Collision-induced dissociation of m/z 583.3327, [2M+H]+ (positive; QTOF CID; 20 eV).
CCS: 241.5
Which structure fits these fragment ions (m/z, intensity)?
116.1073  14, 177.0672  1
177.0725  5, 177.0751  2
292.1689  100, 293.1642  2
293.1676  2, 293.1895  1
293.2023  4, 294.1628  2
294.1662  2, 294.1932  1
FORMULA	C12H25N3O3S
SMILES	CC1CN(S(=O)(=O)N2CCCCC2CN)C(C)CO1
NAME	1-{1-[(2,5-dimethylmorpholin-4-yl)sulfonyl]piperidin-2-yl}methanamine
